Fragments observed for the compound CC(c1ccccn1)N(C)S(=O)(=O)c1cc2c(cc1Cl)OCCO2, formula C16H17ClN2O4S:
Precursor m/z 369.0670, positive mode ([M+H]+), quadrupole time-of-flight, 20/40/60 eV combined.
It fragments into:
mz,intensity,formula
78.034,118,C5H4N+
106.065,999,C7H8N+
140.974,26,C6H2ClO2+
169.005,56,C8H6ClO2+
232.967,24,C8H6ClO4S+
264.010,20,C9H11ClNO4S+
369.067,111,C16H18ClN2O4S+
